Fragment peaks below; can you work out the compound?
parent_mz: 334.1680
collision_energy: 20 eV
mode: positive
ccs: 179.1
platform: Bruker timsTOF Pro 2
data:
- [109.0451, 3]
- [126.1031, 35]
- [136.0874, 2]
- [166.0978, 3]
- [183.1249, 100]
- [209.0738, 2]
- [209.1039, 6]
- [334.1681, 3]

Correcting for [M+H]+, the parent compound comes out at 334.1680 - 1.0073 = 333.1607 Da.
Taking C16H20FN5O2 from the 37 candidates at 10 ppm (+1.9 ppm error, RDBE 9).
Candidate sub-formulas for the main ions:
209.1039 C9H13N4O2+, loss of C7H8FN
166.0978 C8H12N3O+, loss of C8H9FN2O
126.1031 C6H12N3+, loss of C10H9FN2O2
109.0451 C7H6F+, loss of C9H15N5O2; fluorobenzyl
Fragments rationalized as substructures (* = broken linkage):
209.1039 *C(=O)NCC(=O)Nc1c(C)nn(C)c1C
166.0978 *CC(=O)Nc1c(C)nn(C)c1C
126.1031 *Nc1c(C)nn(C)c1C
109.0451 *Cc1ccc(F)cc1
Confirmed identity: 2-({[(4-fluorophenyl)methyl]carbamoyl}amino)-N-(1,3,5-trimethyl-1H-pyrazol-4-yl)acetamide, C16H20FN5O2, Cc1nn(C)c(C)c1NC(=O)CNC(=O)NCc1ccc(F)cc1
